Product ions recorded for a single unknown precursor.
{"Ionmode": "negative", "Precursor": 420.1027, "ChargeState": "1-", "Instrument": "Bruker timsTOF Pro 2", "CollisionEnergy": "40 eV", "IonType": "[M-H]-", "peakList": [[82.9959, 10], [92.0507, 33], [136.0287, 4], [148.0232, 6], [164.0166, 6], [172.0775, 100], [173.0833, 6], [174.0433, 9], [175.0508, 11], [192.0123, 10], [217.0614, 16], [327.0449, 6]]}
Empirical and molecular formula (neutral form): C22H19N3O4S
What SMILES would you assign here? c1coc(CN(CC(=O)Nc2ccccc2)C(=O)c2nc(-c3cccs3)oc2C)c1
